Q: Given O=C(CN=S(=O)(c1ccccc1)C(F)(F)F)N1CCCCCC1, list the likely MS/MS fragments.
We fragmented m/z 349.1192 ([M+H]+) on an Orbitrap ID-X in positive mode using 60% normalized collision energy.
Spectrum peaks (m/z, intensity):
strong (over 30%) | 126.0131
medium (5 to 30%) | 203.0849, 195.0085, 126.0910, 125.0053, 98.0961, 78.0461, 55.0540
